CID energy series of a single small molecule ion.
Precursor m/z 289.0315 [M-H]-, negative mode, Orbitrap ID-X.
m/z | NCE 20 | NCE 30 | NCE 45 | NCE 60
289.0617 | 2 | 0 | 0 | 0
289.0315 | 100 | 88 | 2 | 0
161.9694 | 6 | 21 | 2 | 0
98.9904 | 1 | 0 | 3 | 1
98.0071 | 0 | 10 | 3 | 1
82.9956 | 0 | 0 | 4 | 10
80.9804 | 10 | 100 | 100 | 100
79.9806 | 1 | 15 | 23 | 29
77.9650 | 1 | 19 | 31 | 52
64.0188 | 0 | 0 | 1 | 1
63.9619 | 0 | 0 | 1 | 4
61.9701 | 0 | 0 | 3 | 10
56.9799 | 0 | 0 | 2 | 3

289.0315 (C10H13N2O4S2-) rules the low-energy spectrum, and 80.9804 (C4HS-) rules the high-energy one.
Question: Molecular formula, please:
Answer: C10H14N2O4S2
Question: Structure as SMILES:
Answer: c1c(C(=O)NC2(C)CCOC2)csc1S(N)(=O)=O
